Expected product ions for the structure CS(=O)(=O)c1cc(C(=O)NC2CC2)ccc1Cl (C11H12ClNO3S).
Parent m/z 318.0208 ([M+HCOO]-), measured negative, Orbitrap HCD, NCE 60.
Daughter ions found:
strong (>30%): 44.9978 78.9856 [CH3O2S-]
medium (5-30%): 63.9620 [O2S-] 188.9784 [C7H6ClO2S-]
weak (<5%): 125.9876 173.9548 [C6H3ClO2S-]
